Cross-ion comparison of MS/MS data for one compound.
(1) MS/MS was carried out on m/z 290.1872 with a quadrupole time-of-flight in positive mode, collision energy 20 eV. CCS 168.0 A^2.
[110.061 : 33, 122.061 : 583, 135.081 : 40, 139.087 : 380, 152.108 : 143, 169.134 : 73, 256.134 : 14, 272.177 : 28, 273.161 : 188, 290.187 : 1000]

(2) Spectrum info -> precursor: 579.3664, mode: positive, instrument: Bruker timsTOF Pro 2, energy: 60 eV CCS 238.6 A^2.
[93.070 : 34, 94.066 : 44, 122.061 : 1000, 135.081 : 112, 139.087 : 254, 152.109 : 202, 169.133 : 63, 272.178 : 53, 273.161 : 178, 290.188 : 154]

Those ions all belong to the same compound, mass 289.1799 from 290.1872 as [M+H]+, 289.1796 from 579.3664 as [2M+H]+.
Give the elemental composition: C16H23N3O2
Fragment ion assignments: from the [M+H]+ precursor, 273.161 C16H21N2O2+; 169.134 C9H17N2O+; 152.108 C9H14NO+; 139.087 C7H11N2O+; 122.061 C7H8NO+
What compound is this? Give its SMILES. Cc1c[nH]c(=O)c(CNC(=O)C2CC23CCC(N)CC3)c1
